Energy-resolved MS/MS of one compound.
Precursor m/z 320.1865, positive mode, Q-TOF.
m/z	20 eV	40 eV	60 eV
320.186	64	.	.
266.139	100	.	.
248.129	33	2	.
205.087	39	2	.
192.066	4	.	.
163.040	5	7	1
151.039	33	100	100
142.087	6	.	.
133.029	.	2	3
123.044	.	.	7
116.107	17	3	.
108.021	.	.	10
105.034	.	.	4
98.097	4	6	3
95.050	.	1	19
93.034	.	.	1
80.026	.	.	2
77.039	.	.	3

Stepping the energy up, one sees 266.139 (C14H20NO4+) lose its lead to 151.039 (C8H7O3+).
Q: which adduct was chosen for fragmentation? [M+H]+. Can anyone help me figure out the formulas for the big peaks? 266.139 C14H20NO4+, 248.129 C14H18NO3+, 205.087 C12H13O3+, 151.039 C8H7O3+, 116.107 C6H14NO+, 95.050 C6H7O+. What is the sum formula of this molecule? C18H25NO4. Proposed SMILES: COc1ccc(C(=O)N2CCC(C)(O)CC2)c(OCC2CC2)c1. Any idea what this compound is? 1-[2-(cyclopropylmethoxy)-4-methoxybenzoyl]-4-methylpiperidin-4-ol.
